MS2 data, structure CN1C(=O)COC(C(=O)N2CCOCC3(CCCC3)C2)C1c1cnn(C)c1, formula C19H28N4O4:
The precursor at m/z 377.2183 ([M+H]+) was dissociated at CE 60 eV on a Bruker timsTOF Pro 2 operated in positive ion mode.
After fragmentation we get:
strong (>30%): 95.0866 109.0770
medium (5-30%): 72.0460 88.0402 93.0712 94.0536 95.0612 107.0613 111.0557 123.0562 135.0563 139.0513
CCS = 191.5
